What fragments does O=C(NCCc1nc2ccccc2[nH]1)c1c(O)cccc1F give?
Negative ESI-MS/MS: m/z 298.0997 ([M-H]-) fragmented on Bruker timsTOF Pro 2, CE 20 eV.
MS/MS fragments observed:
m/e = 111.025 143.061 154.031 160.088 186.067 298.100
Height = 166 90 875 58 283 1000
ann = [C6H4FO-] [C9H7N2-] [C7H5FNO2-] [C9H10N3-] [C10H8N3O-] [C16H13FN3O2-]
CCS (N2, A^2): 174.9
